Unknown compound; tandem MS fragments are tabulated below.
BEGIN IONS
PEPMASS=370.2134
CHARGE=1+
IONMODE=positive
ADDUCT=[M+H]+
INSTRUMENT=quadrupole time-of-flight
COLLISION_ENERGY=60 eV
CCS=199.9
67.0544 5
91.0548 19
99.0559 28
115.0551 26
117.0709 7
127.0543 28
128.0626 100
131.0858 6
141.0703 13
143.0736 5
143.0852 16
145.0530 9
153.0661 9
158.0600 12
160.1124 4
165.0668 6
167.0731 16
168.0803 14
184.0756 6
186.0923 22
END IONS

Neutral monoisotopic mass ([M+H]+): 370.2134 - 1.0073 = 369.2061 Da
44 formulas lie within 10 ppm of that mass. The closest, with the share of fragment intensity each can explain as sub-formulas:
C21H27N3O3 +2.4 ppm, 100%
C15H28N7O2P +5.2 ppm, 96%
C14H24FN9O2 +6.6 ppm, 96%
C16H25F2N7O -7.4 ppm, 100%
Coverage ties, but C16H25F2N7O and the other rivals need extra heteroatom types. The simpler C21H27N3O3 is right (+2.4 ppm; RDBE 10).
Fragment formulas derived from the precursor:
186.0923 C12H12NO+, loss of C9H16N2O2
128.0626 C10H8+, loss of C11H20N3O3
127.0543 C10H7+, loss of C11H21N3O3
115.0551 C9H7+, loss of C12H21N3O3
99.0559 C4H7N2O+, loss of C17H21NO2
Structure: O=C(NC1CCN(C2CCOCC2)C1=O)N1CCC=C(c2ccccc2)C1 (C21H27N3O3).
